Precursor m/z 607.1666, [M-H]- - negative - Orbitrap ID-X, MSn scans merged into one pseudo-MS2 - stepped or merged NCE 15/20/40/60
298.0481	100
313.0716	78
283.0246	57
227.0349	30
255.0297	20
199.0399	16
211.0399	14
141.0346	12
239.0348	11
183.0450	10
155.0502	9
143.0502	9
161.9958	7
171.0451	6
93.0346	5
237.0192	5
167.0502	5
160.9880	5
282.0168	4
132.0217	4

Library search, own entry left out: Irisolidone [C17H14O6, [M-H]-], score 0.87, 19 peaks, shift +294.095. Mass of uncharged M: 608.1741. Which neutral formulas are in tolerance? C28H32O15 (-0.4 ppm), C25H32F4N4O5S2 (-1.9 ppm), C18H37F4N4O8PS2 (+2.0 ppm), C31H23ClF2N10 (-4.1 ppm), C32H31F2N2O4PS (+4.7 ppm); 468 CHNOPSFCl formulas within 5 ppm. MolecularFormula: C28H32O15. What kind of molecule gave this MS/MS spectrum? Isoflavonoids. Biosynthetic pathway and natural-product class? Shikimates and Phenylpropanoids; Isoflavonoids. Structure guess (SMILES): C1(O)COC(OCC2OC(Oc3cc4occ(-c5ccc(OC)cc5)c(=O)c4c(O)c3OC)C(O)C(O)C2O)C(O)C1O. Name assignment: Kakkalide. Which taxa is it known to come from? Pueraria montana.
